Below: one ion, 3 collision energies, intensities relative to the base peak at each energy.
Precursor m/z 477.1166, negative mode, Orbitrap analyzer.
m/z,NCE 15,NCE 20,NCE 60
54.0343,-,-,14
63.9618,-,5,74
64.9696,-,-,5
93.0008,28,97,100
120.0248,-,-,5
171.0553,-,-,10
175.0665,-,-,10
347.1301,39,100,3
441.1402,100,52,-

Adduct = [M+Cl]-
Formula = C22H23FN4O3S
Smiles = CCS(=O)(=O)N1CCCc2cc(NC(=O)c3cc(-c4ccc(F)cc4)nn3C)ccc21
